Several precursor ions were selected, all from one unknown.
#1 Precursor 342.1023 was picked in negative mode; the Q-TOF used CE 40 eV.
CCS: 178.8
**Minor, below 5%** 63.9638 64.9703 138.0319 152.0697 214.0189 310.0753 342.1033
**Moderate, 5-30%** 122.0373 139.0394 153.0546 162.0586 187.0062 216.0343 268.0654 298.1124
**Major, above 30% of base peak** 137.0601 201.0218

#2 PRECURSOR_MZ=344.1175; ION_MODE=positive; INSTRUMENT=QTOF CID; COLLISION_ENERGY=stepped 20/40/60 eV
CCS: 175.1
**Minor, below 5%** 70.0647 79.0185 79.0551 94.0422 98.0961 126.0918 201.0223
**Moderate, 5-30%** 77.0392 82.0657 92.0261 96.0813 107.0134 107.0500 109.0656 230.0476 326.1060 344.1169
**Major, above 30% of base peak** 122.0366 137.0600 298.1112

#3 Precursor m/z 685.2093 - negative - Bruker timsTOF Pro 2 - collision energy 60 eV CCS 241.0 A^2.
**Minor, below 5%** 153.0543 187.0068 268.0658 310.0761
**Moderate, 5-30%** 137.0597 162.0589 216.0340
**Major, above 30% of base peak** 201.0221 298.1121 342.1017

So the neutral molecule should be 343.1096 from 342.1023 as [M-H]-; 343.1102 from 344.1175 as [M+H]+; 343.1083 from 685.2093 as [2M-H]-.
1. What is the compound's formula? C15H21NO6S
2. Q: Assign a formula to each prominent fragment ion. from the [M+H]+ precursor, 326.1060 C15H20NO5S+; 298.1112 C14H20NO4S+; 137.0600 C8H9O2+; 122.0366 C7H6O2+; 96.0813 C6H10N+
3. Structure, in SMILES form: COc1cc(OC)cc(S(=O)(=O)N2CCC(C(=O)O)C(C)C2)c1
